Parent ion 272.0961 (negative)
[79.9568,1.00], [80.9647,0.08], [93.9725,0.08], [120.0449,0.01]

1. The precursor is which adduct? [M-H]-
2. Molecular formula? C12H19NO4S
3. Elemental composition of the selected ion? C12H18NO4S-
4. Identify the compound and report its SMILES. S(=O)(=O)(O)CCCN(CC)c1cccc(OC)c1
5. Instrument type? Orbitrap ID-X
6. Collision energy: NCE 60
